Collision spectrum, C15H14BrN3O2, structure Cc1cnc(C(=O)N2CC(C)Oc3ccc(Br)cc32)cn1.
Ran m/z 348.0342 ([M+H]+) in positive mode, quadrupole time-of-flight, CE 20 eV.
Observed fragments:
dominant (above 30% of base peak): 93.0452,121.0404,269.1163,348.0350 | intermediate (5-30%): 227.0824,228.0889,268.1088 | minor (below 5%): 111.0560,139.0515,201.0790,242.1036,252.1137
Ion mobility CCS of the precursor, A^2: 169.5
